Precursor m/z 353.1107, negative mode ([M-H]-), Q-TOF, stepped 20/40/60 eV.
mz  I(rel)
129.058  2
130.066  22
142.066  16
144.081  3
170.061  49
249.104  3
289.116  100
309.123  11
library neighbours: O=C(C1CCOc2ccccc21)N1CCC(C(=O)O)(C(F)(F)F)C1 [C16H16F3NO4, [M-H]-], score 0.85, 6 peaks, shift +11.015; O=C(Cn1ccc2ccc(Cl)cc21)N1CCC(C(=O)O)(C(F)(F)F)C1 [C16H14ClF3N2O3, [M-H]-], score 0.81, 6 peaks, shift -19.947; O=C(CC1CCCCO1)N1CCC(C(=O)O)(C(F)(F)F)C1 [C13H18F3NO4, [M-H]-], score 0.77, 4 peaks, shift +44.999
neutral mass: 354.1191
formula: C17H17F3N2O3
fragments: 309.123 C16H16F3N2O-, 170.061 C11H8NO-, 142.066 C10H8N-, 130.066 C9H8N-
rdbe: 9
groups: carboxylic acid; amide; benzene ring; indole; pyrrolidine; trifluoromethyl
smiles: Cc1cc2ccccc2n1CC(=O)N1CCC(C(=O)O)(C(F)(F)F)C1
